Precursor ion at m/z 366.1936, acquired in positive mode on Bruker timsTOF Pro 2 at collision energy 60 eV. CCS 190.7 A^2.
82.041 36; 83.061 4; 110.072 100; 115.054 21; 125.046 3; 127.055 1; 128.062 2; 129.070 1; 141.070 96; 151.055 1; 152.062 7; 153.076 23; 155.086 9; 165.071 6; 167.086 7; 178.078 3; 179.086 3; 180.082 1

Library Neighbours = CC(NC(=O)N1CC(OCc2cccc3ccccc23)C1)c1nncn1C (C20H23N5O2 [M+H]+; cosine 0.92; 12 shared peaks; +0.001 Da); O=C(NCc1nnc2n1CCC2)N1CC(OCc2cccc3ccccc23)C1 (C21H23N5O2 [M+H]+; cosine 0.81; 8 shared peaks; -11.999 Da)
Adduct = [M+H]+
Candidate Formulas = C18H28N3O3P (-1.4 ppm), C14H28ClF4N3O (+1.7 ppm), C20H23N5O2 (+3.1 ppm), C18H22F3N5 (+9.8 ppm); 40 CHNOPSFCl formulas within 10 ppm
Formula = C20H23N5O2
Groups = urea, benzene ring
Smiles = CCn1cnnc1CNC(=O)N1CC(OCc2cccc3ccccc23)C1
Name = N-[(4-ethyl-4H-1,2,4-triazol-3-yl)methyl]-3-[(naphthalen-1-yl)methoxy]azetidine-1-carboxamide
